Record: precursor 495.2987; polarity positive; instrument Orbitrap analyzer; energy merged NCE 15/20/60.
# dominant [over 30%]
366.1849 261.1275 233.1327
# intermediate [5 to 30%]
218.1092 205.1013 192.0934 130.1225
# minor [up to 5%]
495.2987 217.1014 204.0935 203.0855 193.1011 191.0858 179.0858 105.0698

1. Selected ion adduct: [M]+
2. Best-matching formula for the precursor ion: C33H39N2O2+
3. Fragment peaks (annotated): 366.1849 C26H24NO+; 261.1275 C19H17O+; 233.1327 C18H17+
4. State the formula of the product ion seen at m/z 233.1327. C18H17+
5. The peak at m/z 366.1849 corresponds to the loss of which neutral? C7H15NO
6. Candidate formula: C33H39N2O2+
7. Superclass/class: Anilides
8. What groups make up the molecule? amide, quaternary ammonium, benzene ring
9. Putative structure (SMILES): Cc1ccc(-c2ccc3c(c2)C=C(C(=O)Nc2ccc(C[N+](C)(C)C4CCOCC4)cc2)CCC3)cc1
